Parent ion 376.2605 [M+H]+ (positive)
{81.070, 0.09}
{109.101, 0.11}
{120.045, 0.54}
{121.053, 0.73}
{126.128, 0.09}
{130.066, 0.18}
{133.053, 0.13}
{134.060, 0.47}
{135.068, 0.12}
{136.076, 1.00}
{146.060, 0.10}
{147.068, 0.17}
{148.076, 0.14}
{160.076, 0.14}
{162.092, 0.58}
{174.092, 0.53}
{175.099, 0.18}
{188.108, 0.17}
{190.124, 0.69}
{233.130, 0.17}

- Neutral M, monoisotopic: 375.2522
- Molecular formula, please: C21H33N3O3
- Identify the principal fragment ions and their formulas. 190.124 C12H16NO+; 136.076 C8H10NO+; 121.053 C7H7NO+
- From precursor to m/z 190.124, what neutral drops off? C9H18N2O2
- Resolved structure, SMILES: C1CN(c2ccccc2OC)CCC1NC(=O)N1CCC(CO)(CCC)C1
- Instrument: Bruker timsTOF Pro 2
- Which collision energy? 60 eV
- CCS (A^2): 198.1
